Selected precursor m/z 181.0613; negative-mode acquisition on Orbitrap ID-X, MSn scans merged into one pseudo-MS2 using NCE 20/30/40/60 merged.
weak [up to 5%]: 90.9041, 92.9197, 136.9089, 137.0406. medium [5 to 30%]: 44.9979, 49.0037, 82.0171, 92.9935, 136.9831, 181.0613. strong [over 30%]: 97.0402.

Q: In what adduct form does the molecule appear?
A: [M-H]-
Q: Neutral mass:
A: 182.0691
Q: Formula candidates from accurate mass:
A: C6H12F2N2S (-1.9 ppm), C8H10N2O3 (-3.1 ppm)
Q: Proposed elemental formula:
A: C8H10N2O3
Q: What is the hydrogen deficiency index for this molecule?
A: 5
Q: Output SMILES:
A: OC(=O)C1(Oc2cnn(C)c2)CC1
